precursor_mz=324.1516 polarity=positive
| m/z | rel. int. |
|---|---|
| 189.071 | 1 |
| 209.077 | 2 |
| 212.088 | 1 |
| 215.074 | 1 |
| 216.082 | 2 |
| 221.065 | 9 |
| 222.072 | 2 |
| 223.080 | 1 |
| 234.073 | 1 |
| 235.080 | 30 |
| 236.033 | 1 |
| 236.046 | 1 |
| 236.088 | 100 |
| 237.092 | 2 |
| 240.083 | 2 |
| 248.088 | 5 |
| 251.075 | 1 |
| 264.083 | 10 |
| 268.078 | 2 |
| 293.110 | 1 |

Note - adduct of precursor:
[M+H]+
Provide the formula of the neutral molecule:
C19H18FN3O
Which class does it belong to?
Indoles and derivatives / Indoles
SMILES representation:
CNCc1ccc(-c2[nH]c3cc(F)cc4c3c2CCNC4=O)cc1
What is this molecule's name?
Rucaparib
Instrument:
Orbitrap ID-X
CE:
60% (normalized)
